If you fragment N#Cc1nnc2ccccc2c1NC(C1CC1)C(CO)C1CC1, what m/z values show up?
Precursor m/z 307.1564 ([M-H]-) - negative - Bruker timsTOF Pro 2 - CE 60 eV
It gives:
mass RA Annotation
126.0349 0.36
142.0416 0.87 C8H4N3-
165.0466 0.29
167.0369 0.13 C9H3N4-
169.0521 0.49 C9H5N4-
193.0536 1.00
206.0596 0.23
219.0679 0.12 C13H7N4-
CCS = 173.9
